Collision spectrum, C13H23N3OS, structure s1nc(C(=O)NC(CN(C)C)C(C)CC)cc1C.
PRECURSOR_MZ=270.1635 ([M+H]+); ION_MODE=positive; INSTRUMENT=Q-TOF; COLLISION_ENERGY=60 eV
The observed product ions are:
69.976|5; 70.996|10; 81.047|3; 92.039|2; 98.007|100 = C4H4NS+; 125.018|90 = C5H5N2S+; 126.002|65 = C5H4NOS+.
